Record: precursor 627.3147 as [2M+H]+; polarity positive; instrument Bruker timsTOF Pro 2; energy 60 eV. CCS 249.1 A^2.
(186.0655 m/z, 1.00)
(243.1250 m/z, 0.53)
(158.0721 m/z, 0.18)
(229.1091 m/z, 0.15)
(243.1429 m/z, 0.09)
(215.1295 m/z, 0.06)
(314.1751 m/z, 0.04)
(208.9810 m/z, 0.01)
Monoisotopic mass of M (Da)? 313.1539. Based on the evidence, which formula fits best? C16H19N5O2. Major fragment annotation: 243.1250 C13H15N4O+, 186.0655 C10H8N3O+, 158.0721 C9H8N3+. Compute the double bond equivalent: 10. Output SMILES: CC1C(=O)N(C)CCN1C(=O)c1ccc(-c2ncn(C)n2)cc1.
